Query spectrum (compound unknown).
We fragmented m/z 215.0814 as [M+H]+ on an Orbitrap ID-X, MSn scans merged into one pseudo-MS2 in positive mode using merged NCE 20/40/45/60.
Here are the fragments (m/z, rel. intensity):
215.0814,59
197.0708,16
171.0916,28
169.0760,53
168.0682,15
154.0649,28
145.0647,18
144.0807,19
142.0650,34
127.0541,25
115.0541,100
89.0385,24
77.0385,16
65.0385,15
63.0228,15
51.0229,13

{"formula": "C12H10N2O2", "smiles": "Nc1c(C(=O)O)ccnc1-c1ccccc1"}
